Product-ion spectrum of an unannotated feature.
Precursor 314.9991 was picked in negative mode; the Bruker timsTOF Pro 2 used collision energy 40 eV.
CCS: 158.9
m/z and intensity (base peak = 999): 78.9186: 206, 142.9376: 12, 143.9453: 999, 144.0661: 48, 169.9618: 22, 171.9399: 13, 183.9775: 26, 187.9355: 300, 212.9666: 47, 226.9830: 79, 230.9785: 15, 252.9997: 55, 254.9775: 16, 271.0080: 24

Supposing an [M-H]- ion, M works out to 314.9991 + 1.0073 = 316.0064 Da.
Allowing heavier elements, C11H13BrN2O4 fits at +1.6 ppm (RDBE 6).
Major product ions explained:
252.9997 C10H10BrN2O-, loss of CH2O3
226.9830 C8H8BrN2O-, loss of C3H4O3
212.9666 C7H6BrN2O-, loss of C4H6O3
144.0661 C6H10NO3-, loss of C5H2BrNO
143.9453 C4H3BrN-, loss of C7H9NO4
78.9186 Br-, loss of C11H12N2O4; bromide
Annotated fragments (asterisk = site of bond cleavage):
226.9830 *CCN(C*)C(=O)c1cc(Br)c[nH]1
144.0661 *N1CCOC(CC(=O)O)C1
143.9453 *c1cc(Br)c[nH]1
Record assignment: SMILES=OC(=O)CC1CN(C(=O)c2cc(Br)c[nH]2)CCO1; formula=C11H13BrN2O4
